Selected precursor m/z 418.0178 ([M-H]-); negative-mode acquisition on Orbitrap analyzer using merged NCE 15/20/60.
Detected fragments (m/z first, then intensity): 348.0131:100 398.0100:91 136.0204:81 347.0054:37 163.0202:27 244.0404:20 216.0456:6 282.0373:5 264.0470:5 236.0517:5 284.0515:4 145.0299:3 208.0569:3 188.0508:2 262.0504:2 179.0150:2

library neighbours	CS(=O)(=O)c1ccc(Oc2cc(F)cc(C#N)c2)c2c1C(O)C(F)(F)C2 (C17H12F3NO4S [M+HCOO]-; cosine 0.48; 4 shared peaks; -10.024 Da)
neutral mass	419.0251
formula	C17H10F5NO4S
neutral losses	FH (hydrogen fluoride) to 398.0100
name	(Rac)-PT2399
smiles	N#Cc1cc(F)cc(Oc2ccc(S(=O)(=O)C(F)F)c3c2CC(F)(F)C3O)c1
